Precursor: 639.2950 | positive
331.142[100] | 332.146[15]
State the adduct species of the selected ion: [2M+Na]+. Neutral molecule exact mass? 308.1525. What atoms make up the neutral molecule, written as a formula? C19H20N2O2. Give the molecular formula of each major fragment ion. 331.142 C19H20N2NaO2+. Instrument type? Bruker timsTOF Pro 2. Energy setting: 40 eV. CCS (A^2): 255.7.
